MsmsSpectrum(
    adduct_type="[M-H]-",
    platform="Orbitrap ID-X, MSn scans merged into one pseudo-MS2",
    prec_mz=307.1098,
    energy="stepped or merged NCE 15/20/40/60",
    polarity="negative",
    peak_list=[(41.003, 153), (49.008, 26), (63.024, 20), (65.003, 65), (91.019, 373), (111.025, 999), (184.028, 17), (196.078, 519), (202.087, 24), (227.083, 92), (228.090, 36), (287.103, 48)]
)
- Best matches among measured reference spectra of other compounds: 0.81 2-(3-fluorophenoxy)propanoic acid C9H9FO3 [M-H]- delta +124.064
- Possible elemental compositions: C15H17FN2O4 (-0.5 ppm), C12H21ClF4O2 (+1.5 ppm), C9H18FN6O3P (+2.8 ppm), C16H18F2N2S (+3.9 ppm); 23 CHNOPSFCl formulas within 5 ppm
- From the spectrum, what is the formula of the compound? C15H17FN2O4
- What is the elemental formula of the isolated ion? C15H16FN2O4-
- Note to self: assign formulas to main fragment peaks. 227.083 C13H11N2O2-; 196.078 C10H11FNO2-; 111.025 C6H4FO-; 91.019 C6H3O-; 41.003 C2HO-
- Can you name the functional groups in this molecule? amide; imide; phenol; benzene ring; aryl fluoride
- What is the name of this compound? 2-fluoro-6-hydroxy-N-(1-methyl-2,5-dioxopyrrolidin-3-yl)-N-propylbenzamide
- Inferred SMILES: CCCN(C(=O)c1c(O)cccc1F)C1CC(=O)N(C)C1=O
